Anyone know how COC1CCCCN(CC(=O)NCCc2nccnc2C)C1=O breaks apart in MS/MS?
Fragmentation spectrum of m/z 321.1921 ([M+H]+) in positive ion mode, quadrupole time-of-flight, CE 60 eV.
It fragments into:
128.108 36 C7H14NO+
121.077 19 C7H9N2+
98.097 100 C6H12N+
96.082 69 C6H10N+
94.066 10 C6H8N+
93.046 4 C5H5N2+
85.065 3 C5H9O+
82.066 2 C5H8N+
81.058 9 C5H7N+
80.050 8 C5H6N+
79.055 5 C6H7+
77.039 5 C6H5+
70.067 3 C4H8N+
68.050 3 C4H6N+
Collision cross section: 170.5
